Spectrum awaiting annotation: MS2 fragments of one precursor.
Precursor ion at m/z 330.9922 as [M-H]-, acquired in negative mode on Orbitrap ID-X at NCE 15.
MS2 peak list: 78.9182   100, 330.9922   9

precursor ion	C11H12BrN2O5-
diagnostic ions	78.9182 = bromide
formula	C11H13BrN2O5
class	Pyrimidine nucleosides / Pyrimidine 2-deoxyribonucleosides
name	Brivudine
smiles	O=c1[nH]c(=O)n(C2CC(O)C(CO)O2)cc1C=CBr
